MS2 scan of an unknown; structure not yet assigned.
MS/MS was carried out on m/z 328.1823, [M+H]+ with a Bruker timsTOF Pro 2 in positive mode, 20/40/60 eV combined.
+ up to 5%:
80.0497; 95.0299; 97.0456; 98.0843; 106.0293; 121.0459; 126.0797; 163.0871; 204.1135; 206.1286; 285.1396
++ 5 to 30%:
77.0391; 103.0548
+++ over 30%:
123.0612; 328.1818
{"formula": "C19H22FN3O", "smiles": "Cc1ccc(F)cc1CN1CCCN(C(=O)c2ccncc2)CC1"}
